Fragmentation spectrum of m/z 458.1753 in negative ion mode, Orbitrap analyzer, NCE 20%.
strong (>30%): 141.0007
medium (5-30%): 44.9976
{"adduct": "[M+HCOO]-", "formula": "C22H27N3O3S", "precursor_ion": "C23H28N3O5S-", "smiles": "O=C(Nc1ccc2c(c1)CCCN2S(=O)(=O)c1ccccc1)NC1CCCCC1"}
